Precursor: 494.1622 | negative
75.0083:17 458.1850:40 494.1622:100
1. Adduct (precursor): [M+Cl]-
2. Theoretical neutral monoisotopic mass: 459.1940
3. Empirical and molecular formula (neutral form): C22H29N5O4S
4. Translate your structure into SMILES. CCNC(=O)Nc1ccc(-c2nc(N3CCOCC3C)c3c(n2)C(C)(C)S(=O)(=O)C3)cc1
5. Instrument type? Orbitrap ID-X
6. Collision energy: 15% (normalized)
